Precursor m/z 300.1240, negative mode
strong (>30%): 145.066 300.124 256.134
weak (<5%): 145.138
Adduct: [M-H]-
Neutral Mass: 301.1314
Formula: C17H19NO4
Fragments: 256.134 C16H18NO2-, 145.066 C10H9O-
Smiles: Cc1cc2cc(C(=O)N3CCCC(C(=O)O)C3)oc2cc1C
Name: 1-(5,6-dimethyl-1-benzofuran-2-carbonyl)piperidine-3-carboxylic acid
Instrument: Bruker timsTOF Pro 2
Collision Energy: 20 eV
Ccs: 181.3
